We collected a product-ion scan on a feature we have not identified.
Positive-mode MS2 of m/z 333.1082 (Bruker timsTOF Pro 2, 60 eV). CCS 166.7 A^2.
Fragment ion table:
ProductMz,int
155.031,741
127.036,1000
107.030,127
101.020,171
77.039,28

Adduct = [M+H]+
Formula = C14H18F2N2O3S
Smiles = Cc1cc(C(=O)N2CCN(S(C)(=O)=O)C(C)C2)c(F)cc1F
